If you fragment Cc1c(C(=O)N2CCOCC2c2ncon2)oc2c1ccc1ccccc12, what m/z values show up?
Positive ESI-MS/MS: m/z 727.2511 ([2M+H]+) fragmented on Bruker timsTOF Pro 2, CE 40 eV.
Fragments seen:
strong (>30%): 209.0603 [C14H9O2+] 364.1300 [C20H18N3O4+]
medium (5-30%): 182.0567 [C7H8N3O3+] 294.1109 [C18H16NO3+]
CCS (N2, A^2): 248.9
